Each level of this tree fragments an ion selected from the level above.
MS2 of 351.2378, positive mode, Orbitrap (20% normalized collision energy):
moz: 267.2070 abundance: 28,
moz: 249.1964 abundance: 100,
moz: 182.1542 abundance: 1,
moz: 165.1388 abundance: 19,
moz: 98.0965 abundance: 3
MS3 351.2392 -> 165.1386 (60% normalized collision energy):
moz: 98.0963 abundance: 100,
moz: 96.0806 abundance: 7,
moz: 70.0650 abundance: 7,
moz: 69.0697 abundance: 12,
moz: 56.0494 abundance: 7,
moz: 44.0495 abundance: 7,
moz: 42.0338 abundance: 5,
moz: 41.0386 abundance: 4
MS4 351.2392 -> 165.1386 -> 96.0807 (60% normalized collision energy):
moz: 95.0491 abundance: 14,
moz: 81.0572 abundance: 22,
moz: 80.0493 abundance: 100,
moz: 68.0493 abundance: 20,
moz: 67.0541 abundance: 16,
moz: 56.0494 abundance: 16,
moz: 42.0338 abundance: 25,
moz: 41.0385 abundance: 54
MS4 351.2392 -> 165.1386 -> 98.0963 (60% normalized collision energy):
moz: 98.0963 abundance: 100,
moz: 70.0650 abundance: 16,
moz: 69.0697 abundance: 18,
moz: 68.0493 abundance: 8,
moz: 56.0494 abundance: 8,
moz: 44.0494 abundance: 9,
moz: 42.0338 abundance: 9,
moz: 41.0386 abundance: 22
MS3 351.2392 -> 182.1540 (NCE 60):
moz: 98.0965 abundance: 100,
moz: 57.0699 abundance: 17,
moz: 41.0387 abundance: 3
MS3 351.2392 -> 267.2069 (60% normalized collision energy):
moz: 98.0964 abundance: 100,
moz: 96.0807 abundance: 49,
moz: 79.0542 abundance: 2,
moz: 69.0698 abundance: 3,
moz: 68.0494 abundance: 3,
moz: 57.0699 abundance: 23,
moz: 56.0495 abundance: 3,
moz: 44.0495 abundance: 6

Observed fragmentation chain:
C18H31N4O3+ -(C8H14N2O3)-> C10H17N2+ -(C4H7N)-> C6H10N+
C18H31N4O3+ -(C8H14N2O3)-> C10H17N2+ -(C4H5N)-> C6H12N+
C18H31N4O3+ -(C7H11N3O2)-> C11H20NO+
C18H31N4O3+ -(C3H4N2O)-> C15H27N2O2+
1. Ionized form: [M+H]+
2. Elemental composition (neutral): C18H30N4O3
3. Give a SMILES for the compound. Cc1noc(C2CC(O)CN2CC2CCN(C(=O)CC(C)C)CC2)n1
